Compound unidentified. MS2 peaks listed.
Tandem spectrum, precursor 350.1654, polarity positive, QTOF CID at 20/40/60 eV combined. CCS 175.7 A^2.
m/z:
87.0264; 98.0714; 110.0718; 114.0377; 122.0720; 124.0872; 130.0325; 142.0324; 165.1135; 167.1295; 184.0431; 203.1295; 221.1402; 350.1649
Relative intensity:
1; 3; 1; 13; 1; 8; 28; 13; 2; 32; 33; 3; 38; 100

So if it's [M+H]+, the molecule itself is 350.1654 - 1.0073 = 349.1581 Da.
Of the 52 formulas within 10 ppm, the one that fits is C16H23N5O2S (+2.5 ppm, RDBE 8).
Interpreting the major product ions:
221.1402 C11H17N4O+, loss of C5H7NOS
184.0431 C8H10NO2S+, loss of C8H14N4
167.1295 C8H15N4+, loss of C8H9NO2S
130.0325 C5H8NOS+, loss of C11H16N4O
114.0377 C5H8NS+, loss of C11H16N4O2
Assign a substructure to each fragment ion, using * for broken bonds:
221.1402 *CCC(=O)N1CCN(c2nccn2C)CC1
184.0431 *C(=O)CCn1c(C)c(C)sc1=O
167.1295 *N1CCN(c2nccn2C)CC1
130.0325 *n1c(C)c(C)sc1=O
Confirmed: C(CC(=O)N1CCN(c2nccn2C)CC1)n1c(C)c(C)sc1=O (C16H23N5O2S).
